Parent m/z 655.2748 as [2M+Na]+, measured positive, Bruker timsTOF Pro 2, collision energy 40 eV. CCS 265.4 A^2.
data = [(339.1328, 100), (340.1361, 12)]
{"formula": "C17H20N2O4"}
